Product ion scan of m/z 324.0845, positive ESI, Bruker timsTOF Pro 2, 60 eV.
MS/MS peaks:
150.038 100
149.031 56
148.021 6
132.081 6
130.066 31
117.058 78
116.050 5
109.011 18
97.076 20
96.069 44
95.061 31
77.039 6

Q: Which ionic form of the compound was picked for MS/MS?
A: [M+H]+
Q: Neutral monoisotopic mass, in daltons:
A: 323.0762
Q: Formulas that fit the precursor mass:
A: C10H20ClF2NO4S (+0.8 ppm), C8H16F3N3O5S (+2.9 ppm), C14H17N3O2S2 (+3.1 ppm), C18H13NO5 (-6.7 ppm); 72 CHNOPSFCl formulas within 10 ppm
Q: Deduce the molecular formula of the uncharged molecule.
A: C14H17N3O2S2
Q: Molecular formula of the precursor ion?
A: C14H18N3O2S2+
Q: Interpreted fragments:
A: 150.038 C8H8NS+; 149.031 C8H7NS+; 130.066 C9H8N+; 117.058 C8H7N+; 96.069 C5H8N2+
Q: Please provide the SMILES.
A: Cc1n[nH]c(C)c1S(=O)(=O)N1c2ccccc2SCC1C
Q: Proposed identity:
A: 4-[(3,5-dimethyl-1H-pyrazol-4-yl)sulfonyl]-3-methyl-3,4-dihydro-2H-1,4-benzothiazine
